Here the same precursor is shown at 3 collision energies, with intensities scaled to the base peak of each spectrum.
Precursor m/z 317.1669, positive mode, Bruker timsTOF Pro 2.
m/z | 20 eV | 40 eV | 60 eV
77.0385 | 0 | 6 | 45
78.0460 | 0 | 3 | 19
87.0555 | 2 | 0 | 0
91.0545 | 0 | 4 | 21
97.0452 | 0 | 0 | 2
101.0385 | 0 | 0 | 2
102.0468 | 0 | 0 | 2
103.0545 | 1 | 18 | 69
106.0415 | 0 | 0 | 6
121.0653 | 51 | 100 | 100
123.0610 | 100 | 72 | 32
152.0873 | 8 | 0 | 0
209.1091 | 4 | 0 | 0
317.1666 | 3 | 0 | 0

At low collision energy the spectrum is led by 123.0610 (C8H8F+); at high energy, 121.0653 (C8H9O+) takes over.
Adduct: [M+H]+
Q: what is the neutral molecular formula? C18H21FN2O2
Can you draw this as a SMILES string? c1(F)ccc(C(C)N(C)C(=O)NCc2ccc(OC)cc2)cc1
